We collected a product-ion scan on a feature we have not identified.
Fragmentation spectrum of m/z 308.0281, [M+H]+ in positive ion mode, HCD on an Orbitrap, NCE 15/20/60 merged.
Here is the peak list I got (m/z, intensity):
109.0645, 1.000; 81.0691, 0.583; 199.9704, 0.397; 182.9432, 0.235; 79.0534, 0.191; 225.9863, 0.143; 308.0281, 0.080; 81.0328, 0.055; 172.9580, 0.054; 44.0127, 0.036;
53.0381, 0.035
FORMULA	C14H14BrNO2
GROUPS	amide, benzene ring, furan, aryl bromide
SMILES	CC(Cc1ccoc1)NC(=O)c1cccc(Br)c1
NAME	3-bromo-N-[1-(furan-3-yl)propan-2-yl]benzamide
